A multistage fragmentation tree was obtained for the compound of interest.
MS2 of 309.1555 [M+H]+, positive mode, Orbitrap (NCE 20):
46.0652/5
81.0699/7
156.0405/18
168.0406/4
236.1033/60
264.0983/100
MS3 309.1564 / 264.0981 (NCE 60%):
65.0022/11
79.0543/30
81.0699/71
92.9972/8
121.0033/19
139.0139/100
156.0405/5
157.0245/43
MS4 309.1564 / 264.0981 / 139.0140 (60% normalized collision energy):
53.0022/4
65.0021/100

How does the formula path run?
C14H21N4O4+, minus C2H7N gives C12H14N3O4+, minus C7H11NO gives C5H3N2O3+
{"formula": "C14H20N4O4", "smiles": "CN(C)C(=O)C1(CNC(=O)c2cc(C(=O)O)[nH]n2)CCCC1"}
